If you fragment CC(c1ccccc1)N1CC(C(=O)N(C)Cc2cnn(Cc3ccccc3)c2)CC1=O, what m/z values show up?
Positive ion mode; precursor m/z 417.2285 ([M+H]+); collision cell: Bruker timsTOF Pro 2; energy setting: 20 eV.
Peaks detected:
s (>30%): 313.1665 [C17H21N4O2+], 171.0922 [C11H11N2+]
m (5-30%): 417.2297 [C25H29N4O2+], 155.0823 [C7H11N2O2+], 105.0703 [C8H9+]
w (<5%): 233.1289 [C13H17N2O2+], 159.0922 [C10H11N2+]
CCS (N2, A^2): 190.5
